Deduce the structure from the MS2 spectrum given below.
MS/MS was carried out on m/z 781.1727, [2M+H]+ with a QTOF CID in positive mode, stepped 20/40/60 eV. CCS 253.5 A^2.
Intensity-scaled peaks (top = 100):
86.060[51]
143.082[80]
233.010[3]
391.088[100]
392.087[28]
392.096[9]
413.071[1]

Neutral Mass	390.0819
Precursor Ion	C28H29Cl2F6N12O4+
Fragments	143.082 C6H11N2O2+, 86.060 C4H8NO+
Formula	C14H14ClF3N6O2
Smiles	NC(=O)C1CC(O)CN1Cc1nnnn1-c1ccc(Cl)cc1C(F)(F)F
